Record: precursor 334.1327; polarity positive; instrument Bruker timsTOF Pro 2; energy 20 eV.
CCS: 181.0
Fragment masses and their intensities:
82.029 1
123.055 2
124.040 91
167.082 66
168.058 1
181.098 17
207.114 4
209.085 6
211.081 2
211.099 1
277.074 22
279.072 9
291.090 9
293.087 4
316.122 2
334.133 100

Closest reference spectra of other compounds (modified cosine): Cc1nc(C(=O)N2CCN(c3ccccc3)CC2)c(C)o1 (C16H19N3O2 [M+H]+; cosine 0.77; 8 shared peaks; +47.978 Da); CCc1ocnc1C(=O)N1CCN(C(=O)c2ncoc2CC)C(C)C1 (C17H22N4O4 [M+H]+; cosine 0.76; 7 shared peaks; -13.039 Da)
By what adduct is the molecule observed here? [M+H]+
How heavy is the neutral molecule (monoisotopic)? 333.1244
Proposed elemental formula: C17H20ClN3O2
Which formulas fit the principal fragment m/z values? 277.074 C14H14ClN2O2+; 167.082 C8H11N2O2+; 124.040 C6H6NO2+
Elucidated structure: Cc1nc(C(=O)N2CCN(c3cccc(Cl)c3)CC2C)c(C)o1
Name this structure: 4-(3-chlorophenyl)-1-(2,5-dimethyl-1,3-oxazole-4-carbonyl)-2-methylpiperazine
